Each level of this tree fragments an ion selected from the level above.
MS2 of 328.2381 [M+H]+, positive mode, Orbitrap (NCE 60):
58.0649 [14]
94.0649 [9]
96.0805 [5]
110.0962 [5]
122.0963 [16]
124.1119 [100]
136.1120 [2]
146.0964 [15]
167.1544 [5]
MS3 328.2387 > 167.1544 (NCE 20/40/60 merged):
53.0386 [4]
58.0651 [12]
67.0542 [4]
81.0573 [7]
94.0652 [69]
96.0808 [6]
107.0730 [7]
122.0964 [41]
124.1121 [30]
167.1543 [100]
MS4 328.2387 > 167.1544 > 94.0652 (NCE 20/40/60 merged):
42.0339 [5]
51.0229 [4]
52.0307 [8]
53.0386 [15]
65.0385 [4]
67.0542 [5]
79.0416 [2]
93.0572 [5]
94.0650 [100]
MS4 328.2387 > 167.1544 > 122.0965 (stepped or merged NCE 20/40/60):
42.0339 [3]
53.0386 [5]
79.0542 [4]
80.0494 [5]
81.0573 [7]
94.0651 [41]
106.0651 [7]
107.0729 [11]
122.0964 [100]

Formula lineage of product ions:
C20H30N3O+ -(C10H11NO)-> C10H19N2+ -(C4H11N)-> C6H8N+
C20H30N3O+ -(C10H11NO)-> C10H19N2+ -(C2H7N)-> C8H12N+
FORMULA	C20H29N3O
SMILES	CN1CCCC2(CCN(CC(=O)Nc3ccc4c(c3)CCC4)C2)C1
